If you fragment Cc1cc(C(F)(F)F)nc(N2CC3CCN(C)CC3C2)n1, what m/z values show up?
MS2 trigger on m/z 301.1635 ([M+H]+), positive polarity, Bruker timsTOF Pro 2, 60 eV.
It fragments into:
77.0390 = 22 <C6H5+> | 79.0544 = 17 <C6H7+> | 94.0654 = 23 <C6H8N+> | 95.0727 = 11 | 108.0816 = 16 <C7H10N+> | 109.0879 = 10 | 110.0969 = 9 <C7H12N+> | 116.0310 = 21 | 123.0355 = 9 <C6H4FN2+> | 128.0312 = 12 <C6H4F2N+> | 141.0265 = 12 <C6H3F2N2+> | 143.0423 = 49 <C6H5F2N2+> | 158.0580 = 20 | 161.0329 = 37 <C6H4F3N2+> | 163.0482 = 12 <C6H6F3N2+> | 170.0532 = 40 <C7H6F2N3+> | 190.0597 = 100 <C7H7F3N3+> | 202.0594 = 9 <C8H7F3N3+> | 204.0755 = 10 <C8H9F3N3+> | 240.0746 = 10 <C11H9F3N3+>
Collision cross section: 175.3
